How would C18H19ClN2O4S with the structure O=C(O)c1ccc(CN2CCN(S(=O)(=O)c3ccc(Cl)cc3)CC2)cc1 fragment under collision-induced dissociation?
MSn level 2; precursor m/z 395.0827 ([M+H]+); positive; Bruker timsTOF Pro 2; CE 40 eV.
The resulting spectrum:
77.0391:2 83.0611:4 107.0495:30 135.0444:100 178.0866:32
CCS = 194.4
